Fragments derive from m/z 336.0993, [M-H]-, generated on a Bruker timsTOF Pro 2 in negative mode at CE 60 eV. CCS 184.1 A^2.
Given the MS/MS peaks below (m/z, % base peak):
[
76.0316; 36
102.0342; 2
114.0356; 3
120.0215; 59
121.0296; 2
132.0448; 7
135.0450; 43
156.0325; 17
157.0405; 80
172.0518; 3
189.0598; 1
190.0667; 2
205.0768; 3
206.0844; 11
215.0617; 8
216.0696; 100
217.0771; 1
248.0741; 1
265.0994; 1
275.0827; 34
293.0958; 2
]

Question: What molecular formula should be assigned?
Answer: C18H15N3O4
Question: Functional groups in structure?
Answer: ester; amide; methoxy; benzene ring
Question: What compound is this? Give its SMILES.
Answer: COC(=O)c1ccc(C(=O)Nc2ccc(-c3nnco3)cc2C)cc1
